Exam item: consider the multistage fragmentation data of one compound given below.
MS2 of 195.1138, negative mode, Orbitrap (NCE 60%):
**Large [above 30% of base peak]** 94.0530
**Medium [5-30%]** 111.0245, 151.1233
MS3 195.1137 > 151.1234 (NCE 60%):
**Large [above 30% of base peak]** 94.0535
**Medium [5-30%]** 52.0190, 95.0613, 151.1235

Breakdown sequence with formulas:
C10H15N2O2- -(CO2)-> C9H15N2-
{"adduct": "[M-H]-", "formula": "C10H16N2O2", "smiles": "CC(C)(C)Cc1cn[nH]c1CC(=O)O", "name": "2-[4-(2,2-dimethylpropyl)-1H-pyrazol-3-yl]acetic acid"}
